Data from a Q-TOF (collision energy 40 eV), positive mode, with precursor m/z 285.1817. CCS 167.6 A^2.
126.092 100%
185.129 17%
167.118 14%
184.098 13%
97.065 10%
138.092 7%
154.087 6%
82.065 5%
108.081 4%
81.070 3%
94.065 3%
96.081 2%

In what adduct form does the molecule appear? [M+H]+
Which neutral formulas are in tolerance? C14H24N2O4 (+2.9 ppm), C14H24F4O (-6.7 ppm), C9H22F2N6O2 (-9.9 ppm); 14 CHNOPSFCl formulas within 10 ppm
Molecular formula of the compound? C14H24N2O4
Precursor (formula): C14H25N2O4+
Does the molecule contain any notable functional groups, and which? amide; pyrrolidine
Name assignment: (3aR,7aR)-N-methyl-2-[2-(propan-2-yloxy)acetyl]-octahydropyrano[3,4-c]pyrrole-7a-carboxamide
Structure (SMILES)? C1N(C(=O)COC(C)C)CC2COCCC12C(=O)NC
